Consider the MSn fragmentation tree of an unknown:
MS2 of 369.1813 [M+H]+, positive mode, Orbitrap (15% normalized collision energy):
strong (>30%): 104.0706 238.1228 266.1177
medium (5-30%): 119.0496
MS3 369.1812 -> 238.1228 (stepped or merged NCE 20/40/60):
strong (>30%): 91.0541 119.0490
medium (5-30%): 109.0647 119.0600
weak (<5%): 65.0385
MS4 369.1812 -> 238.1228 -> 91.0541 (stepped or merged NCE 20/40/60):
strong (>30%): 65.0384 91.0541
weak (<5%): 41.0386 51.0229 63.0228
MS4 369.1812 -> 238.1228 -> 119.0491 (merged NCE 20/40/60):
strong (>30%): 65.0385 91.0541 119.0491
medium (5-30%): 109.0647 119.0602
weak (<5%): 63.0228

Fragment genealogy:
C21H25N2O4+ -(C5H9NO3)-> C16H16NO+ -(C9H9NO)-> C7H7+
C21H25N2O4+ -(C5H9NO3)-> C16H16NO+ -(C8H9N)-> C8H7O+
Elemental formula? C21H24N2O4. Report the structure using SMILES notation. COC(=O)CCNC(=O)C(Cc1ccccc1)NC(=O)c1ccc(C)cc1.
